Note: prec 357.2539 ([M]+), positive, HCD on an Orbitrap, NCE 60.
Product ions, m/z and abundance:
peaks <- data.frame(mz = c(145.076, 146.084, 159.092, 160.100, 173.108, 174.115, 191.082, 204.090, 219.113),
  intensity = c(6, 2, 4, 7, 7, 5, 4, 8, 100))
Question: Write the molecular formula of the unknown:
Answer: C22H33N2O2+
Question: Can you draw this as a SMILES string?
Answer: CCc1n(CC(=O)OC2CC(C)CCC2C(C)C)c2ccccc2[n+]1C
